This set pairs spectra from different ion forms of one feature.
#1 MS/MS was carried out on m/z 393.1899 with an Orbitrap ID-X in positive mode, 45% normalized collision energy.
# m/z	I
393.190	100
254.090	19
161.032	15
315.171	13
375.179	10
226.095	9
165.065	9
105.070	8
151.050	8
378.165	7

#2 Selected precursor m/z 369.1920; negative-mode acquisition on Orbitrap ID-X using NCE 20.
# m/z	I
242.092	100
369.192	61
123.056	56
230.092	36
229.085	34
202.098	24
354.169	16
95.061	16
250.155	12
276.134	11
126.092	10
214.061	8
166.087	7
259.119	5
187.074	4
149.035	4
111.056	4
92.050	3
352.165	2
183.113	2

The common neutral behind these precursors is 370.2007 from 393.1899 as [M+Na]+, 370.1993 from 369.1920 as [M-H]-.
formula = C20H26N4O3
fragments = from the [M+Na]+ precursor, 375.179 C20H24N4NaO2+, 254.090 C12H13N3NaO2+, 226.095 C11H13N3NaO+, 161.032 C6H6N2NaO2+, 151.050 C7H7N2O2+
smiles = Cc1c(NC(=O)CNC(=O)C2CCCCC2)c(=O)n(-c2ccccc2)n1C
